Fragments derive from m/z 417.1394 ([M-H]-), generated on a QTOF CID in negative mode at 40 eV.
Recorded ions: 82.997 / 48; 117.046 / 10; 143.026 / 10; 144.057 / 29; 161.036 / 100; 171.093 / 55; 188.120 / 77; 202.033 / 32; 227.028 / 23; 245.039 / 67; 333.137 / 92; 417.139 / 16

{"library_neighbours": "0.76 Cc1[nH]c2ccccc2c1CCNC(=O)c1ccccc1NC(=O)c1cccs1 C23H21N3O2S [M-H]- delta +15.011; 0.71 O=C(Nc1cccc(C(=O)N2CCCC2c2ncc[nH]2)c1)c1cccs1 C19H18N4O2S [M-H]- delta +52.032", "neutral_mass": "418.1463", "candidate_formulas": "C23H22N4O2S (+0.8 ppm), C19H25ClF2N2O4 (-1.0 ppm), C12H22ClF3N8O3 (+2.7 ppm), C16H24F5N2O3P (+5.3 ppm), C23H27FO2S2 (+7.2 ppm); 185 CHNOPSFCl formulas within 10 ppm", "formula": "C23H22N4O2S", "fragments": "333.137 C19H17N4O2-; 245.039 C12H9N2O2S-; 188.120 C11H14N3-; 171.093 C11H11N2-; 161.036 C8H5N2O2-", "smiles": "CC(C)C(NC(=O)c1ccc(NC(=O)c2cccs2)cc1)c1nc2ccccc2[nH]1"}
